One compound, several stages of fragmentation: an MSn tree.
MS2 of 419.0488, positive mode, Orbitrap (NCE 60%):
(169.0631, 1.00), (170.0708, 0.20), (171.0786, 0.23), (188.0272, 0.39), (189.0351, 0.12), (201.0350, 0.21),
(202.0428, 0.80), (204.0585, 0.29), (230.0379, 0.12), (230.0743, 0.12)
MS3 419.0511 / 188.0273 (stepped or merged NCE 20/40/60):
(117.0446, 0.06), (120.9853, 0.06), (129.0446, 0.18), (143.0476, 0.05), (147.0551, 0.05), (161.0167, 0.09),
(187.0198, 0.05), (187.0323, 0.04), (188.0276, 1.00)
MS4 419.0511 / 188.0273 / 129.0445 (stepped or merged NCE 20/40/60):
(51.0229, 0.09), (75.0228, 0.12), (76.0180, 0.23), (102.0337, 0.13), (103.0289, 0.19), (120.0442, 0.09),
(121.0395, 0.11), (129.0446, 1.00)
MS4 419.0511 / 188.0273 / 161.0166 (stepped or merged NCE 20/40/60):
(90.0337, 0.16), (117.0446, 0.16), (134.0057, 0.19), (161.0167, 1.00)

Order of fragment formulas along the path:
C19H17Cl2N4OS+, minus C10H11Cl2NO gives C9H6N3S+, minus CHNS gives C8H5N2+
C19H17Cl2N4OS+, minus C10H11Cl2NO gives C9H6N3S+, minus CHN gives C8H5N2S+
Adduct: [M+H]+
Formula: C19H16Cl2N4OS
Smiles: N#Cc1cc2c(nc1SCC(=O)Nc1cc(Cl)ccc1Cl)C1CCN2CC1
